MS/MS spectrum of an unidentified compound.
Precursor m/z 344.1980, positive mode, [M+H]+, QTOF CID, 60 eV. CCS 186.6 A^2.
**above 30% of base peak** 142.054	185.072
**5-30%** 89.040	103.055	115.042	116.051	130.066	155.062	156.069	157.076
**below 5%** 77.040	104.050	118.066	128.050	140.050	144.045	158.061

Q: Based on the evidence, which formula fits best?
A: C19H25N3O3
Q: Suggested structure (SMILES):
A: COCC1CN(C(=O)c2cc(C)n(-c3ccccc3)n2)CC(C)(C)O1
